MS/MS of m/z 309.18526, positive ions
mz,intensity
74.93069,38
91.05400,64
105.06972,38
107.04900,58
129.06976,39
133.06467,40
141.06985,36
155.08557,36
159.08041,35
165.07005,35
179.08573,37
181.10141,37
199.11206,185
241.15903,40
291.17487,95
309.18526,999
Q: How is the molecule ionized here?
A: [M+H]+
Q: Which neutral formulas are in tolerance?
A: C14H24N6S (-1.1 ppm), C21H24O2 (+1.1 ppm), C11H22F2N6O2 (+2.4 ppm), C16H25ClN4 (+3.9 ppm); 11 CHNOPSFCl formulas within 5 ppm
Q: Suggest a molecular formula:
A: C21H24O2
Q: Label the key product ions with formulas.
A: 291.17487 C21H23O+; 241.15903 C17H21O+; 199.11206 C14H15O+; 133.06467 C9H9O+; 129.06976 C10H9+; 107.04900 C7H7O+; 105.06972 C8H9+; 91.05400 C7H7+
Q: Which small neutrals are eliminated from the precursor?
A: H2O (water) to 291.17487
Q: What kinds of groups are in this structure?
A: ketone, alcohol, alkyne, steroid-type tetracycle
Q: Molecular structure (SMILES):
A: O=C1C=C2CCC3C(=C2CC1)C=CC1(CC)C3CCC1(O)C#C
Q: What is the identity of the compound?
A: Gestrinone
Q: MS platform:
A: Orbitrap ID-X
Q: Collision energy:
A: NCE 15/20/60 merged
